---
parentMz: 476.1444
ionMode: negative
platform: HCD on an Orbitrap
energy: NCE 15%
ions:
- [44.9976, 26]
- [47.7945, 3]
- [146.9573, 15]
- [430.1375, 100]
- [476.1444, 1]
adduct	[M+HCOO]-
neutral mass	431.1450
candidate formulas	C23H24F2NO3P (0.0 ppm), C14H22ClF4N7O2 (+0.5 ppm), C14H27FN3O9P (-1.6 ppm), C20H25N5O2S2 (+2.9 ppm); 91 CHNOPSFCl formulas within 5 ppm
formula	C20H25N5O2S2
precursor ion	C21H26N5O4S2-
fragments	430.1375 C20H24N5O2S2-, 146.9573 C4H3O2S2-
neutral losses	CH2O2 (formic acid from the adduct) to 430.1375
smiles	O=S(=O)(c1cccs1)N1CCCC2(C1)Nc1cccnc1N=C2NC1CCCC1
name	(Chimeric precursor selection)
